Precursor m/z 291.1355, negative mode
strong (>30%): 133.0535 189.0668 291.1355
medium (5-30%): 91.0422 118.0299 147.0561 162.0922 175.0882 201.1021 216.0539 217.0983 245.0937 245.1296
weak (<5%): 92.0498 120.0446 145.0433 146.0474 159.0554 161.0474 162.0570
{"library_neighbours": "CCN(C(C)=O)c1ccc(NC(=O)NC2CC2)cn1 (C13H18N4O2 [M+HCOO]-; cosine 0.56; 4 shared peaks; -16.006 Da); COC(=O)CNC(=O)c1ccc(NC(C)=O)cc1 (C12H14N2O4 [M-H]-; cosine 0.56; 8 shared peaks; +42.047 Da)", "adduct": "[M-H]-", "neutral_mass": "292.1423", "formula": "C15H20N2O4", "neutral_losses": "C2H6O (ethanol) to 245.0937", "smiles": "CCOC(=O)CN(CC)C(=O)c1ccc(NC(C)=O)cc1", "instrument": "Bruker timsTOF Pro 2", "collision_energy": "20/40/60 eV combined", "ccs": "175.2"}
